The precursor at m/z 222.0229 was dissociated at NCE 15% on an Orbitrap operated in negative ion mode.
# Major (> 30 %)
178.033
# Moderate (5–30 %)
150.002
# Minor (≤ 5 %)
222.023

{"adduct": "[M-H]-", "formula": "C10H9NO3S", "smiles": "CCOc1ccnc2sc(C(=O)O)cc12"}
